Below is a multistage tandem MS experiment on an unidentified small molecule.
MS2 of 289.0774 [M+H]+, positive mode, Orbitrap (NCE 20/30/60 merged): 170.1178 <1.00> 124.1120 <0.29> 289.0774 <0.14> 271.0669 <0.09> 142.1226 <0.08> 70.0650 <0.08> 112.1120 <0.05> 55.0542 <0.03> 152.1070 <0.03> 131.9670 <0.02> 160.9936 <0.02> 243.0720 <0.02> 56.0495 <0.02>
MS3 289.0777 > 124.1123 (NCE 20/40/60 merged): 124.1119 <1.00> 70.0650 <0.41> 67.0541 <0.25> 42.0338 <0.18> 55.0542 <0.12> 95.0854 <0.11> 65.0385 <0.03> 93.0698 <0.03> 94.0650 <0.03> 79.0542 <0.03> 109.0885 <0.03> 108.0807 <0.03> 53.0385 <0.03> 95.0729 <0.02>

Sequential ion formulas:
C12H18ClN2O2S+ -(C4H4ClNO2S)-> C8H14N+
FORMULA: C12H17ClN2O2S
SMILES: CCC1(C(=O)O)CCN(Cc2ncc(Cl)s2)CC1
NAME: 1-[(5-chloro-1,3-thiazol-2-yl)methyl]-4-ethylpiperidine-4-carboxylic acid
